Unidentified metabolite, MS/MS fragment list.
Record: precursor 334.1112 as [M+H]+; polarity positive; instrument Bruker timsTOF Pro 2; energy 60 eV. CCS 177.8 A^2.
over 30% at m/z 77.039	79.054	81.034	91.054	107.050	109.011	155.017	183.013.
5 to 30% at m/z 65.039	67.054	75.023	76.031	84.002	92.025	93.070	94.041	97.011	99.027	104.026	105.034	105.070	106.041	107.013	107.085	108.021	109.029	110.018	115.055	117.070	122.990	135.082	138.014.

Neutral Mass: 333.1035
Precursor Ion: C17H20NO4S+
Fragments: 183.013 C8H7O3S+; 155.017 C7H7O2S+; 109.011 C6H5S+; 107.050 C7H7O+; 91.054 C7H7+; 81.034 C5H5O+; 79.054 C6H7+; 77.039 C6H5+
Formula: C17H19NO4S
Groups: amide; benzene ring; piperidine; furan
Smiles: CS(=O)(=O)c1cccc(C(=O)N2CCCCC2c2ccco2)c1
